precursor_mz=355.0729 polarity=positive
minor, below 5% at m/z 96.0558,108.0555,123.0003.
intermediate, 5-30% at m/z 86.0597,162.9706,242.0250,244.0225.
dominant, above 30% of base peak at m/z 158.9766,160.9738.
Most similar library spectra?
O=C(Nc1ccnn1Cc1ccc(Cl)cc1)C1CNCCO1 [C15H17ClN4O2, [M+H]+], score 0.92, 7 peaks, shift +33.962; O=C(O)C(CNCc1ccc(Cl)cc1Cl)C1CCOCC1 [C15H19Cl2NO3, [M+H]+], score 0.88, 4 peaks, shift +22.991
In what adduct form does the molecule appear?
[M+H]+
Monoisotopic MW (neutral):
354.0650
Formulas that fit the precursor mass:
C11H16F6N2S2 (-0.8 ppm), C15H16Cl2N4O2 (+1.7 ppm), C10H16Cl2F4N4O (+5.3 ppm), C11H12Cl2N10 (+9.3 ppm); 145 CHNOPSFCl formulas within 10 ppm
Proposed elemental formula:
C15H16Cl2N4O2
Name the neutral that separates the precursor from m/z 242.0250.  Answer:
C5H7NO2
Note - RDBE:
9
Annotated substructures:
amide, secondary amine, benzene ring, morpholine, pyrazole, aryl chloride
Give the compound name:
N-{1-[(2,4-dichlorophenyl)methyl]-1H-pyrazol-5-yl}morpholine-2-carboxamide
Propose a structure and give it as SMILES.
O=C(Nc1ccnn1Cc1ccc(Cl)cc1Cl)C1CNCCO1
MS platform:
Bruker timsTOF Pro 2
Energy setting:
40 eV
CCS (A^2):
179.8
